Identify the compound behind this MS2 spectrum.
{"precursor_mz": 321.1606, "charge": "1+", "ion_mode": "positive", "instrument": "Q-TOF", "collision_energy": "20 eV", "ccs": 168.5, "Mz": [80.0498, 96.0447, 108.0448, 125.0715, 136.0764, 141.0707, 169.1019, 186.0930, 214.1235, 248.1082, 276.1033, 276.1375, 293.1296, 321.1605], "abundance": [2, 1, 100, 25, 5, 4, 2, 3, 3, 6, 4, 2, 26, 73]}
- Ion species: [M+H]+
- Write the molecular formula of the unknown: C20H20N2O2
- Deduced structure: CCOc1ncccc1CNC(=O)Cc1cccc2ccccc12
